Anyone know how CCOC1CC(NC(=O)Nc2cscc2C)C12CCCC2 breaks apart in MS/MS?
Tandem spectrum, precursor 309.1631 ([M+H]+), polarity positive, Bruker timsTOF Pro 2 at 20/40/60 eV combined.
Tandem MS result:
Ion m/z	Abundance %	Ion
77.039	4	C6H5+
79.055	19	C6H7+
80.050	20	C5H6N+
81.058	28	C5H7N+
81.070	5	C6H9+
91.055	3	C7H7+
99.014	4	C4H5NS+
107.086	10	C8H11+
114.038	100	C5H8NS+
124.113	13	C8H14N+
170.154	8	C10H20NO+
309.163	13	C16H25N2O2S+
